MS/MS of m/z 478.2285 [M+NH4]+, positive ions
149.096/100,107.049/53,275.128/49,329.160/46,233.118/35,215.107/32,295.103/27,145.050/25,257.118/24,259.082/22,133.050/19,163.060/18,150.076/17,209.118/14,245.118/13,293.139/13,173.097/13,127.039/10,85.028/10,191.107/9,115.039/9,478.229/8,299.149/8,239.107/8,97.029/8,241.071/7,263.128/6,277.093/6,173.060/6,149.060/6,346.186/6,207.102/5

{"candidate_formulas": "C21H32O11 (+0.5 ppm), C23H26F6N2O (-0.6 ppm), C17H31ClF6N2O3 (+4.2 ppm); 107 CHNOPSFCl formulas within 5 ppm", "formula": "C21H32O11", "diagnostic_ions": "107.049 = hydroxybenzyl", "np_class": "Shikimates and Phenylpropanoids / Phenylethanoids (C6-C2)", "groups": "phenol; alcohol; glycoside; benzene ring", "smiles": "C(C)(CCc1ccc(O)cc1)OC1OC(COC2OC(CO)C(O)C2O)C(O)C(O)C1O", "name": "6''-Arabinosylrhododendrin", "main_family": "Betulaceae", "instrument": "Orbitrap ID-X", "collision_energy": "NCE 15"}
